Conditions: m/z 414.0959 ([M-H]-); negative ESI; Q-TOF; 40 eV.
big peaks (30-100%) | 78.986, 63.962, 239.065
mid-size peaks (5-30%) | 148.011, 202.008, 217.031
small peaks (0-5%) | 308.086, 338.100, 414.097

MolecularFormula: C20H21N3O3S2
Proposed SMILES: CC1(NC(=O)c2cn(Cc3ccccc3)nc2-c2cccs2)CCS(=O)(=O)C1
